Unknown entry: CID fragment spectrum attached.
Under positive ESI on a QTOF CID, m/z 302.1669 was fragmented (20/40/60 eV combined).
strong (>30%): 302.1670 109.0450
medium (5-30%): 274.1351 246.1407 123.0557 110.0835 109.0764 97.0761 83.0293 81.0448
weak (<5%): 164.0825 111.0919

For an [M+H]+ ion, the uncharged species has mass 302.1669 - 1.0073 = 301.1596 Da.
Formula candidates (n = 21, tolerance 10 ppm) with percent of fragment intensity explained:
C14H21F2N3O2 -1.9 ppm, 90%
C17H20FN3O +1.9 ppm, 100%
C16H25ClFNO -4.1 ppm, 65%
C10H17F2N9 +7.1 ppm, 91%
C14H24FN3OS -9.3 ppm, 85%
m/z 164.0825 fits C17H20FN3O (as C8H10N3O+) and rules out C10H17F2N9.
Selected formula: C17H20FN3O (error +1.9 ppm, RDBE 9).
Identify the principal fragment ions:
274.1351 C15H17FN3O+, loss of ethylene (C2H4)
246.1407 C14H17FN3+, loss of C3H4O
123.0557 C6H7N2O+, loss of C11H14FN
109.0450 C7H6F+, loss of C10H15N3O; fluorobenzyl
97.0761 C5H9N2+, loss of C12H12FNO
Product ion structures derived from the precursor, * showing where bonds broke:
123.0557 *C(=O)c1cc(C)nn1C
109.0450 *Cc1ccccc1F
97.0761 *c1cc(C)nn1C
So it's Cc1cc(C(=O)N(Cc2ccccc2F)C2CCC2)n(C)n1, which fits C17H20FN3O.
